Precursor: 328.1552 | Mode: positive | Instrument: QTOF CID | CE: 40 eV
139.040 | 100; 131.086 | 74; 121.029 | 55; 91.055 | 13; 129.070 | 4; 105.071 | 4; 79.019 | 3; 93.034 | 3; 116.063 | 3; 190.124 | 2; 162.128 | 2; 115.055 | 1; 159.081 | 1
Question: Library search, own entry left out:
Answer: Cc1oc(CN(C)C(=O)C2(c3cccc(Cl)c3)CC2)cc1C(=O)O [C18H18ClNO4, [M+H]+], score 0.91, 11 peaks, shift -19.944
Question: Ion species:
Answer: [M+H]+
Question: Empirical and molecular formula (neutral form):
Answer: C19H21NO4
Question: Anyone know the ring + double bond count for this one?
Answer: 10
Question: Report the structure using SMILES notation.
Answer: Cc1ccccc1C1(C(=O)N(C)Cc2cc(C(=O)O)c(C)o2)CC1
Question: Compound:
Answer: 2-methyl-5-({N-methyl-1-[1-(2-methylphenyl)cyclopropyl]formamido}methyl)furan-3-carboxylic acid
